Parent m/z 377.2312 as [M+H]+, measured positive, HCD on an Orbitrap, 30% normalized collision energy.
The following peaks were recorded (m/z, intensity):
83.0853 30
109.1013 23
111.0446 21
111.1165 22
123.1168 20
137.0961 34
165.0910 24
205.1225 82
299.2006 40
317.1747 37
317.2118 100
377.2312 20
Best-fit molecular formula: C22H32O5. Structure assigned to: 16-Acetoxy-6-oxo-7,13-labdadien-15-oic acid. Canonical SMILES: CC(=O)OCC(=CC(=O)O)CCC1C(C)=CC(=O)C2C(C)(C)CCCC12C.
